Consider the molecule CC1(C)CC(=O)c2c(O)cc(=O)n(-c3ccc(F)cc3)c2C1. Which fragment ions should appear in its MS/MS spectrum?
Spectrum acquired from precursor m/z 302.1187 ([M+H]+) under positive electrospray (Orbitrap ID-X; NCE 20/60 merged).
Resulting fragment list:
83.0487,3.5 136.0554,4.1
204.0453,5.2 246.0560,6.6
260.1080,10.2 302.1184,100.0
